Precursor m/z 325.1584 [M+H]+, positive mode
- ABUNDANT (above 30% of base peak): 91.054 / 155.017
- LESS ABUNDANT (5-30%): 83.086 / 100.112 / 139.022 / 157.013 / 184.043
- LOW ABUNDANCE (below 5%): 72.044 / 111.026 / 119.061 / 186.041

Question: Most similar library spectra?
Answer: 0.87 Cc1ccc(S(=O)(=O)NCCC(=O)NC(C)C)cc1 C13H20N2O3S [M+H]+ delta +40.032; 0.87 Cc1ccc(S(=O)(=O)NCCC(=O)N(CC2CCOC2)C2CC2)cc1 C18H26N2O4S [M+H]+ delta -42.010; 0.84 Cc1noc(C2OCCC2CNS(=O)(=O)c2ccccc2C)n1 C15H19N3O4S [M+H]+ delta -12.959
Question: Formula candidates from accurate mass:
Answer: C14H18F2N6O (+0.3 ppm), C16H24N2O3S (+1.1 ppm), C13H25FN2O4S (-2.4 ppm); 39 CHNOPSFCl formulas within 10 ppm
Question: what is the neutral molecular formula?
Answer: C16H24N2O3S
Question: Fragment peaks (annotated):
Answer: 184.043 C8H10NO2S+; 155.017 C7H7O2S+; 139.022 C7H7OS+; 91.054 C7H7+; 83.086 C6H11+
Question: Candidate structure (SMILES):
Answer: Cc1ccc(S(=O)(=O)NCCC(=O)NC2CCCCC2)cc1
Question: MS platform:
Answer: Bruker timsTOF Pro 2
Question: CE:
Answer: 40 eV
Question: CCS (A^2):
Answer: 181.6
